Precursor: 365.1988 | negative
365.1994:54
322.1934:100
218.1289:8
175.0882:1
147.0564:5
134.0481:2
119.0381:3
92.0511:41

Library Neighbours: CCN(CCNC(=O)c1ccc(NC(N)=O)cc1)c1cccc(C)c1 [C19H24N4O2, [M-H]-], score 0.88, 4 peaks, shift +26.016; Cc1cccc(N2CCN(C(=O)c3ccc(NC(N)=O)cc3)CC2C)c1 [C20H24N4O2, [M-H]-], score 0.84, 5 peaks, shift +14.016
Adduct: [M-H]-
Candidate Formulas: C13H28ClFN8O (+0.6 ppm), C21H26N4O2 (+1.4 ppm), C19H36Cl2O2 (-8.6 ppm); 42 CHNOPSFCl formulas within 10 ppm
Formula: C21H26N4O2
Smiles: C(CN1CCC(CNC(=O)c2ccc(NC(N)=O)cc2)C1)c1ccccc1
Instrument: Bruker timsTOF Pro 2
Collision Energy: 20/40/60 eV combined
Ccs: 196.7
